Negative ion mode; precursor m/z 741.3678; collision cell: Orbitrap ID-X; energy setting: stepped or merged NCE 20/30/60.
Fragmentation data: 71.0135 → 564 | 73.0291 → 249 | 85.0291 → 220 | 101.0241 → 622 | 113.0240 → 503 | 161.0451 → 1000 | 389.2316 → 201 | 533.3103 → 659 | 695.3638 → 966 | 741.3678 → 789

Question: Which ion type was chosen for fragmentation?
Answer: [M+HCOO]-
Question: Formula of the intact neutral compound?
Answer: C36H56O13
Question: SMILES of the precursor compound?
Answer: COC1CC(OC2CCC3(C)C4CCC5(C)C(C6=CC(=O)OC6)CCC5(O)C4CCC3(O)C2)OC(C)C1OC1OC(CO)C(O)C(O)C1O
Question: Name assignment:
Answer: Periplocin
